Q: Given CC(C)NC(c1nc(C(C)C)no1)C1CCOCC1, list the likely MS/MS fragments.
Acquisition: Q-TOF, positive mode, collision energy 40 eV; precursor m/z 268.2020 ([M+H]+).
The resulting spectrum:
#1 67.0544,0.18
#2 68.0501,0.03
#3 69.0697,0.06
#4 79.0541,0.11
#5 96.0809,0.07
#6 97.0651,1.00
#7 114.0919,0.23
#8 156.1387,0.97
CCS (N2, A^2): 162.6
